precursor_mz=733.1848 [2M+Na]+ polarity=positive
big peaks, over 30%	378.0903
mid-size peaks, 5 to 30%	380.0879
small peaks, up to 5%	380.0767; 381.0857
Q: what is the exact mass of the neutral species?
355.0991
What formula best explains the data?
C18H17N3O3S
What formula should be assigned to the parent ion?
C36H34N6NaO6S2+
Instrument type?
Bruker timsTOF Pro 2
Collision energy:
40 eV
Collision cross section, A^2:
258.2
